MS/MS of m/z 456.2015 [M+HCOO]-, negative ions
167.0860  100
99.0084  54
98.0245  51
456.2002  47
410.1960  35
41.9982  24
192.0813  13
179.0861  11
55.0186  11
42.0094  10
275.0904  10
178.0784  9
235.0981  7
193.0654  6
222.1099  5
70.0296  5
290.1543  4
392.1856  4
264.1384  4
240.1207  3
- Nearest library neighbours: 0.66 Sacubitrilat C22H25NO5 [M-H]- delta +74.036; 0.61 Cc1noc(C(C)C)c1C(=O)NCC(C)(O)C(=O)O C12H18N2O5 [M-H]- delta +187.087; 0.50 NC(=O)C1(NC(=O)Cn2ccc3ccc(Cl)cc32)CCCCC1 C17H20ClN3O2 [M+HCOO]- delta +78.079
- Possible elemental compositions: C25H30FNOS (+0.2 ppm), C24H29NO5 (-3.1 ppm), C16H31ClFN5O4 (-3.8 ppm); 39 CHNOPSFCl formulas within 5 ppm
- Determine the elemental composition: C24H29NO5
- Give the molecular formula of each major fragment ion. 410.1960 C24H28NO5-; 167.0860 C13H11-; 99.0084 C4H3O3-; 98.0245 C4H4NO2-; 41.9982 CNO-
- Annotated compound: Sacubitril
- SMILES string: CCOC(=O)C(C)CC(Cc1ccc(-c2ccccc2)cc1)NC(=O)CCC(=O)O
- Instrument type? Orbitrap ID-X, MSn scans merged into one pseudo-MS2
- CE: merged NCE 20/40/45/60
